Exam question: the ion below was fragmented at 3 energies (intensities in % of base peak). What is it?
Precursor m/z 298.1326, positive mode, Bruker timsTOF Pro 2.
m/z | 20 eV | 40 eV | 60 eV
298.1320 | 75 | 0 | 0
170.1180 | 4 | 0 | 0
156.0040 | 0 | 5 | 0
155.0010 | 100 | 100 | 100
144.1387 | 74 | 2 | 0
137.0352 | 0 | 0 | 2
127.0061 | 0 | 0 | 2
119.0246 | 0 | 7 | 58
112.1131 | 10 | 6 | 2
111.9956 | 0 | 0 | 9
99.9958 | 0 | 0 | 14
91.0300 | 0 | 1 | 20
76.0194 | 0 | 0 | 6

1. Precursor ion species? [M+H]+
2. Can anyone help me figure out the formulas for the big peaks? 155.0010 C6H4ClN2O+; 144.1387 C8H18NO+; 119.0246 C6H3N2O+
3. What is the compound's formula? C14H20ClN3O2
4. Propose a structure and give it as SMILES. COCC1(C)CCN(C(=O)Nc2cncc(Cl)c2)CC1
